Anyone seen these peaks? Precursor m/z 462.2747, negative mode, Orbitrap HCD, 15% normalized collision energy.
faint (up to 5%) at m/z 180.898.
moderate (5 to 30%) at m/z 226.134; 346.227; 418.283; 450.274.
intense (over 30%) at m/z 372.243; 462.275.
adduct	[M-H]-
candidate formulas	C21H42FN5OS2 (+1.1 ppm), C28H37N3O3 (-3.3 ppm), C15H36F3N9O4 (-4.9 ppm); 37 CHNOPSFCl formulas within 5 ppm
formula	C28H37N3O3
fragments	450.274 C27H36N3O3-; 418.283 C27H36N3O-; 372.243 C25H30N3-; 346.227 C23H28N3-; 226.134 C14H16N3-
class	Benzimidazoles
groups	carboxylic acid; tertiary amine; benzene ring; piperidine; imidazole
name	Bilastine
smiles	CCOCCn1c(C2CCN(CCc3ccc(C(C)(C)C(=O)O)cc3)CC2)nc2ccccc21
